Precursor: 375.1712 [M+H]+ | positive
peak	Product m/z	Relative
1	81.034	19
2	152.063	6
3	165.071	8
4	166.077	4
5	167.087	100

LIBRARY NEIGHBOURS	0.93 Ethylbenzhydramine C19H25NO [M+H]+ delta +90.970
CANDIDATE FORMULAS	C11H25F2N6O4P (-1.0 ppm), C23H22N2O3 (+2.4 ppm), C14H32FN2O2PS2 (+3.3 ppm), C12H24F2N4O7 (+7.0 ppm), C15H29F2O6P (-8.2 ppm); 90 CHNOPSFCl formulas within 10 ppm
FORMULA	C23H22N2O3
PRECURSOR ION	C23H23N2O3+
FRAGMENTS	167.087 C13H11+, 165.071 C13H9+, 81.034 C5H5O+
SMILES	O=C(NC(c1ccccc1)c1ccccc1)C1CC(=O)N(Cc2ccco2)C1
INSTRUMENT	Bruker timsTOF Pro 2
COLLISION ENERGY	40 eV
CCS	195.9
